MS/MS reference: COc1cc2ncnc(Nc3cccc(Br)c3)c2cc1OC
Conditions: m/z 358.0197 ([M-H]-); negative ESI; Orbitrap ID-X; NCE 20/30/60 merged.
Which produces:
    78.918	50% Br-
    192.056	5%
    220.051	7%
    234.066	4% C14H8N3O-
    299.977	45% C13H7BrN3O-
    313.993	5% C14H9BrN3O-
    327.971	29% C14H7BrN3O2-
    341.987	14% C15H9BrN3O2-
    342.995	83% C15H10BrN3O2-
    358.018	100% C16H13BrN3O2-
